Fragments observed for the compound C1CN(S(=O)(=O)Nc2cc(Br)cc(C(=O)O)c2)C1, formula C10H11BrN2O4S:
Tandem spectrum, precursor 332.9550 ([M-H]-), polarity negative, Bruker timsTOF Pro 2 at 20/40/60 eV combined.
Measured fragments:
78.9185|61 <Br->, 211.9353|80 <C7H3BrNO2->, 231.9069|5 <C6H3BrNO2S->, 275.8973|100 <C7H3BrNO4S->, 332.9550|22 <C10H10BrN2O4S->
